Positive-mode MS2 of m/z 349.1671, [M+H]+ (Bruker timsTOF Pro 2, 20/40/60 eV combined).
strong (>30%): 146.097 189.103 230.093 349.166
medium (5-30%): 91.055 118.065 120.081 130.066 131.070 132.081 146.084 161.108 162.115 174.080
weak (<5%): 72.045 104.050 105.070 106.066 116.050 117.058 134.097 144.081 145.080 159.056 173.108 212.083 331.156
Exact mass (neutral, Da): 348.1586
Give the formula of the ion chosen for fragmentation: C20H21N4O2+
Assign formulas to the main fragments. 230.093 C12H12N3O2+, 189.103 C11H13N2O+, 146.097 C10H12N+, 132.081 C9H10N+, 120.081 C8H10N+
Fragment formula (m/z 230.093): C12H12N3O2+
Lost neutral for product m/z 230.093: C8H9N
Any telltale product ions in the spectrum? 91.055 = benzyl/tropylium
Predicted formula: C20H20N4O2
How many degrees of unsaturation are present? 13
Functional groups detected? amide; aniline nitrogen; nitrile; benzene ring
Output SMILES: CN1CCN(C(=O)C(=O)Nc2ccc(CC#N)cc2)Cc2ccccc21
Assigned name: N-[4-(cyanomethyl)phenyl]-2-(1-methyl-2,3,4,5-tetrahydro-1H-1,4-benzodiazepin-4-yl)-2-oxoacetamide
